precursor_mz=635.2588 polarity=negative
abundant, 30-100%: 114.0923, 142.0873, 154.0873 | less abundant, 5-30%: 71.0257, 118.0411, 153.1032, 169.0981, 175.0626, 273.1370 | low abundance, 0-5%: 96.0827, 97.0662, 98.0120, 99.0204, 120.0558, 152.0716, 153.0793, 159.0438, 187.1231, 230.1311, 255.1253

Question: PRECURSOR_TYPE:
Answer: [2M-H]-
Question: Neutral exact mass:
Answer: 318.1328
Question: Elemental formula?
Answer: C15H18N4O4
Question: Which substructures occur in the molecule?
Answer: carboxylic acid; amide; pyridine
Question: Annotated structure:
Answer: CC(C)(C)C(C(=O)O)C(=O)NCc1nc(-c2ccncc2)no1
Question: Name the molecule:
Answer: 3,3-dimethyl-2-({[3-(pyridin-4-yl)-1,2,4-oxadiazol-5-yl]methyl}carbamoyl)butanoic acid
Question: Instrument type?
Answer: Bruker timsTOF Pro 2
Question: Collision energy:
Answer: 60 eV
Question: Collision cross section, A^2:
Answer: 247.5
